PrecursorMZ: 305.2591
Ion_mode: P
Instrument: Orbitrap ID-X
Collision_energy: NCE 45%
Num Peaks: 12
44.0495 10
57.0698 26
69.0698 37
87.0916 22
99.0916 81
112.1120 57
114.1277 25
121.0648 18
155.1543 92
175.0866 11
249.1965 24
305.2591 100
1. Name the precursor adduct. [M+H]+
2. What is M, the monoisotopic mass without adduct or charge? 304.2515
3. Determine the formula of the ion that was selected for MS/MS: C19H33N2O+
4. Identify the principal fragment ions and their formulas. 155.1543 C9H19N2+; 112.1120 C7H14N+; 99.0916 C5H11N2+; 69.0698 C5H9+; 57.0698 C4H9+
5. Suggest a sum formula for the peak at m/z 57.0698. C4H9+
6. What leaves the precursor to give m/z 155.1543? C10H14O
7. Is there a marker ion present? 57.0698 = butyl cation
8. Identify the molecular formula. C19H32N2O
9. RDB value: 5
10. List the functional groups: secondary amine, tertiary amine, benzene ring, piperazine
11. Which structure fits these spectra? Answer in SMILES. CC(C)(C)c1ccccc1OCCCCCN1CCNCC1
